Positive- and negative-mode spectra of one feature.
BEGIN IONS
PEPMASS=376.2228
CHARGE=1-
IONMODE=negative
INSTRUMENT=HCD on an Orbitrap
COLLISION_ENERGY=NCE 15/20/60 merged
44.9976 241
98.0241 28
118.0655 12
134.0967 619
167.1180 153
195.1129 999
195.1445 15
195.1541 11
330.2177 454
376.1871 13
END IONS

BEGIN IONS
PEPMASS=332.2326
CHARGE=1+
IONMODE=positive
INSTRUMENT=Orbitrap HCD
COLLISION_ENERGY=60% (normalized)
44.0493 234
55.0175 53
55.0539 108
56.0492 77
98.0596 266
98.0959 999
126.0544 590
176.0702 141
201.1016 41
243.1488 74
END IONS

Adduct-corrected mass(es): 331.2246 from 376.2228 as [M+HCOO]-; 331.2253 from 332.2326 as [M+H]+.
Q: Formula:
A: C19H29N3O2
Q: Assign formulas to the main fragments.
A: from the [M+H]+ precursor, 176.0702 C10H10NO2+; 126.0544 C6H8NO2+; 98.0959 C6H12N+; 98.0596 C5H8NO+; 44.0493 C2H6N+
Q: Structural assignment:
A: CC(C)c1ccc(NC(=O)CCC(=O)NCCN2CCCC2)cc1
